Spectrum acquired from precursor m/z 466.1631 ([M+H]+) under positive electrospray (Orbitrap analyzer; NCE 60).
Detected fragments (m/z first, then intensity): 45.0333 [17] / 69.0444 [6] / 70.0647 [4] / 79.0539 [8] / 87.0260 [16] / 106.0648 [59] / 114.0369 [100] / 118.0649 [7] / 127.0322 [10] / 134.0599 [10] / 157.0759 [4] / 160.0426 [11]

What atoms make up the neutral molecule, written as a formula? C21H27N3O7S. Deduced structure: CCOC(=O)OC(C)OC(=O)C1N2C(=O)C(NC(=O)C(N)c3ccccc3)C2SC1(C)C. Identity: bacampicillin.
